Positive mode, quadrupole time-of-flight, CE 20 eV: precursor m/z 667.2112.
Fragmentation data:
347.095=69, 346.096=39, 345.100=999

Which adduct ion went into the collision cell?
[2M+Na]+
Determine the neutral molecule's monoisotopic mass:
322.1100
Empirical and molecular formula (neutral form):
C14H18N4O3S
